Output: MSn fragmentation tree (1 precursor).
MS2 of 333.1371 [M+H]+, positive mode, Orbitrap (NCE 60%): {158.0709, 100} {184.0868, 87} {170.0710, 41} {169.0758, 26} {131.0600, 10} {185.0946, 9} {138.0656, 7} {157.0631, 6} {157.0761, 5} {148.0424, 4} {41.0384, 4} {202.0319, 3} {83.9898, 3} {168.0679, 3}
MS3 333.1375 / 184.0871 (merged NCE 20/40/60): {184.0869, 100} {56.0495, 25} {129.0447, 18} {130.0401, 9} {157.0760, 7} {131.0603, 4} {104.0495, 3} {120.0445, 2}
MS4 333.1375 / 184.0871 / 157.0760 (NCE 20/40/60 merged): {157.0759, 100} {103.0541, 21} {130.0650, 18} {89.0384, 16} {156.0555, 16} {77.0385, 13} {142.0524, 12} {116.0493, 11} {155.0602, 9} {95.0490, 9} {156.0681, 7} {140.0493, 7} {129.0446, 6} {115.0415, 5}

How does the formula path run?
C16H21N4O2S+, minus C5H11NO2S gives C11H10N3+, minus CHN gives C10H9N2+
formula: C16H20N4O2S
smiles: CN(CC1CN(c2ncnc3ccccc23)C1)S(=O)(=O)C1CC1
